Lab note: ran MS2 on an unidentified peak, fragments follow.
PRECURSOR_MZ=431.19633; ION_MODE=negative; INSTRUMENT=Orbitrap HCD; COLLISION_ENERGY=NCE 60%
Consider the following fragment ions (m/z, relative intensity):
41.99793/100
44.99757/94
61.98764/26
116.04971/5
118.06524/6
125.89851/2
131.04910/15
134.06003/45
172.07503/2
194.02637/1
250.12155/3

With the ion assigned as [M+HCOO]-, the free molecule has mass 431.19633 - 44.9982 = 386.1981.
5 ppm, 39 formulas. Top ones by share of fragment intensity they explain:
C20H26F4N2O 0.0 ppm, 98%
C18H23FN8O +0.6 ppm, 99%
C15H24F2N8O2 -2.3 ppm, 99%
C25H26N2O2 -3.4 ppm, 99%
Tie-break: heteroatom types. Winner C25H26N2O2 (-3.4 ppm, RDBE 14); runner-up C18H23FN8O needs more element kinds.
Breaking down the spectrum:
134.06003 C8H8NO-, loss of C18H19NO3
131.04910 C9H7O-, loss of C17H20N2O3
118.06524 C8H8N-, loss of C18H19NO4
116.04971 C8H6N-, loss of C18H21NO4
41.99793 CNO-, loss of C25H27NO3; cyanate
Structural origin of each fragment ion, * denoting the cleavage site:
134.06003 *NC(=O)c1ccc(C)cc1
131.04910 *C(=O)C(*)Cc1ccccc1
118.06524 *NCc1ccc(C)cc1
116.04971 *NC(*)Cc1ccccc1
Note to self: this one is Cc1ccc(CNC(=O)C(Cc2ccccc2)NC(=O)c2ccc(C)cc2)cc1, C25H26N2O2.
